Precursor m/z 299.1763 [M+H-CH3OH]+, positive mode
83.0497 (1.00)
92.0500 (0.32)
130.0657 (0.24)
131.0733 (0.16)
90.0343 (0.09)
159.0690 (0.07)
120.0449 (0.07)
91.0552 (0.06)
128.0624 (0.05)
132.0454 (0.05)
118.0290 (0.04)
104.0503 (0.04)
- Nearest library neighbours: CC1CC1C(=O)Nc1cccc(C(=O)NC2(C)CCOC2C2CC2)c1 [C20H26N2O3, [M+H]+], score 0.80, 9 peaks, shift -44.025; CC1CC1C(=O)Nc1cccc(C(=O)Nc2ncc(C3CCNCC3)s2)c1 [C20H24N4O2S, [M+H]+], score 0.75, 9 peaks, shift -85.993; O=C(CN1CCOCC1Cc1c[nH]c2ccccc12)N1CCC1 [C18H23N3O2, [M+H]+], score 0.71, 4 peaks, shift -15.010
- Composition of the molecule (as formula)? C19H26N2O3
- Elemental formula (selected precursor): C18H23N2O2+
- For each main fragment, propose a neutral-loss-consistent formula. 130.0657 C9H8N+; 92.0500 C6H6N+; 83.0497 C5H7O+
- Inferred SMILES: COC(C)(CNC(=O)c1cccc(NC(=O)C2CC2C)c1)C1CC1
- Instrument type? Bruker timsTOF Pro 2
- Which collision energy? 60 eV
